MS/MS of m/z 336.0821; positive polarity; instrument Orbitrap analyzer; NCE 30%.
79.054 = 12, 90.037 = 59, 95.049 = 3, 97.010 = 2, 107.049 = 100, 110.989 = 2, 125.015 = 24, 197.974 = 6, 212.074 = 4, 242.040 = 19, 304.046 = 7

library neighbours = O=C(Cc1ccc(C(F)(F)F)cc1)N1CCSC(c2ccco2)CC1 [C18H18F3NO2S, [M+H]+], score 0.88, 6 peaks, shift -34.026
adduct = [M+H]+
candidate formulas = C17H18ClNO2S (+0.4 ppm), C10H17F3NO6P (+0.8 ppm), C9H14ClN7O5 (+1.0 ppm), C13H19FNO4PS (-2.4 ppm), C10H21Cl2FN3O2P (+4.7 ppm); 42 CHNOPSFCl formulas within 5 ppm
formula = C17H18ClNO2S
diagnostic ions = 125.015 = chlorobenzyl
groups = amide, thioether, benzene ring, furan, aryl chloride
smiles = O=C(Cc1ccccc1Cl)N1CCSC(c2ccco2)CC1
